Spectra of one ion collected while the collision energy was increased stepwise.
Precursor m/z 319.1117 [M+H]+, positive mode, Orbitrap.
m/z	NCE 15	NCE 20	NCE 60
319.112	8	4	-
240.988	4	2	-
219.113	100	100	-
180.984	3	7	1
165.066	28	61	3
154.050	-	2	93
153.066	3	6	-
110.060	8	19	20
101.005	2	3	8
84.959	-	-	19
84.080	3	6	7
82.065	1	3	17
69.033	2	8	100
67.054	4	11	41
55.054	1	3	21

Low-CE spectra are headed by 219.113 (C12H15N2O2+); high-CE spectra are headed by 69.033 (C4H5O+).
formula	C16H18N2O3S
smiles	O=C(c1cc(C2CC2)on1)N1CCC(Oc2ccsc2)CC1
